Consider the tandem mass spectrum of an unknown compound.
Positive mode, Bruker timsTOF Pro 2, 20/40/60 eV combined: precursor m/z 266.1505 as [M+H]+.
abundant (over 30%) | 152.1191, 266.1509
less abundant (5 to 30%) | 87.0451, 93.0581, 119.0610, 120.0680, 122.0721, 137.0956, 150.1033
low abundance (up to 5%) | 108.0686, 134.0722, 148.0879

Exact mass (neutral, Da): 265.1426. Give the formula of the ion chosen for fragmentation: C13H20N3O3+. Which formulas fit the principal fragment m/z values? 152.1191 C8H14N3+, 93.0581 C6H7N+, 87.0451 C4H7O2+. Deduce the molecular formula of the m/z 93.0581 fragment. C6H7N+. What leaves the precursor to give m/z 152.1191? C5H6O3. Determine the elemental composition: C13H19N3O3. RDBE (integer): 6. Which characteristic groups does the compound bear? amide, aniline nitrogen, pyridine. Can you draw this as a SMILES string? CN(C)c1ncccc1N(C)C(=O)C1COCCO1. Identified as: N-[2-(dimethylamino)pyridin-3-yl]-N-methyl-1,4-dioxane-2-carboxamide.
